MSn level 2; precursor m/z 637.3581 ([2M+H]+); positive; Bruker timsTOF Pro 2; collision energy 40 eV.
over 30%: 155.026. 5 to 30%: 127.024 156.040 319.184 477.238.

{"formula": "C18H23FN2O2"}
